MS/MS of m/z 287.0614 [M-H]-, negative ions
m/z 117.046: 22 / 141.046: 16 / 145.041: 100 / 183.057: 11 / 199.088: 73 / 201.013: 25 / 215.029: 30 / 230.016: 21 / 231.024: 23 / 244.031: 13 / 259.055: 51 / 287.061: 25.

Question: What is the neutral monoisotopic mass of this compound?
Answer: 288.0681
Question: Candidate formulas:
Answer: C11H6F2N8 (+1.1 ppm), C13H12N4O2S (+2.0 ppm), C8H12F4N4OS (+6.5 ppm), C12H16O6S (+6.7 ppm), C13H9FN4O3 (+9.7 ppm); 49 CHNOPSFCl formulas within 10 ppm
Question: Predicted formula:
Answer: C13H12N4O2S
Question: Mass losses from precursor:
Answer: N2 (nitrogen) to 259.055
Question: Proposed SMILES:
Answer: CCc1nnsc1C(=O)N1CC(=O)Nc2ccccc21
Question: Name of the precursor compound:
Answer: 4-(4-ethyl-1,2,3-thiadiazole-5-carbonyl)-1,2,3,4-tetrahydroquinoxalin-2-one
Question: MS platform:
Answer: Bruker timsTOF Pro 2
Question: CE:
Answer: 20/40/60 eV combined
Question: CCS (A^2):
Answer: 160.4
